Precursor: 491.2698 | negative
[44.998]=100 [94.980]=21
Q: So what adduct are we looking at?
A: [M+HCOO]-
Q: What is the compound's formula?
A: C24H38N4O2S
Q: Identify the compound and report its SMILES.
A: CCN1CCN(CCNC(=O)C2CCc3sc(C(=O)N4CCC(C)CC4)cc3C2)CC1
Q: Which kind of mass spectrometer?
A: Orbitrap ID-X
Q: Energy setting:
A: NCE 20
